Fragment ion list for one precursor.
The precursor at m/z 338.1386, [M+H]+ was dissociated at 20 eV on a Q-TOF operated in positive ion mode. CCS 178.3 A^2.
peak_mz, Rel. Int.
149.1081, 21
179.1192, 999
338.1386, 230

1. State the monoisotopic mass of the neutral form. 337.1306
2. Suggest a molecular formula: C15H20ClN5O2
3. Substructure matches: amide, methoxy, pyrazole, aryl chloride
4. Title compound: 4-chloro-N-[1-(2-methoxyethyl)-4,5,6,7-tetrahydro-1H-indazol-7-yl]-1-methyl-1H-pyrazole-5-carboxamide
5. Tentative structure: C(Cn1ncc2c1C(NC(=O)c1c(Cl)cnn1C)CCC2)OC
